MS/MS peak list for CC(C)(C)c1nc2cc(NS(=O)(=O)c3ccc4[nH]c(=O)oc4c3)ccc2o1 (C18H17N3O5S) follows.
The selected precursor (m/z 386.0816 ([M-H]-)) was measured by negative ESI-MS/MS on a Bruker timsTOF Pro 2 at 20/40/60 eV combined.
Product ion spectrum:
> 30 %: 386.082 [C18H16N3O5S-] / 133.017 [C7H3NO2-]. 5–30 %: 149.012 / 196.979. ≤ 5 %: 90.012.
Ion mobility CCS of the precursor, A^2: 192.6
